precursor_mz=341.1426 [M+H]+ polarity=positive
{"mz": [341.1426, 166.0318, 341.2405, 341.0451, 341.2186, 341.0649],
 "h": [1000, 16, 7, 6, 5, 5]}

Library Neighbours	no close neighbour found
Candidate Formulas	C18H20N4OS (-1.3 ppm), C12H19F3N4O4 (-1.5 ppm), C13H20F4N4S (+2.5 ppm); 29 CHNOPSFCl formulas within 5 ppm
Formula	C18H20N4OS
Precursor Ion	C18H21N4OS+
Groups	amide, thiophene, imidazole
Name	2-tert-butyl-6-{4H,5H,6H,7H-thieno[3,2-c]pyridine-5-carbonyl}imidazo[1,2-b]pyridazine
Smiles	CC(C)(C)c1cn2nc(C(=O)N3CCc4sccc4C3)ccc2n1
Instrument	Orbitrap ID-X
Collision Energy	NCE 20%
